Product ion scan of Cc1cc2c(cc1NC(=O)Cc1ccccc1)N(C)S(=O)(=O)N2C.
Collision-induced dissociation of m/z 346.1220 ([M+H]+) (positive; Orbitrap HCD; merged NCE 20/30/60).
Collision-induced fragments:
346.1216|100
282.1603|75
267.1367|30
266.1290|28
254.1415|8
211.0537|16
164.1183|16
149.0946|11
148.0867|17
147.0916|32
146.0836|12
136.0993|31
135.0915|19
123.0915|34
121.0759|23
91.0540|55
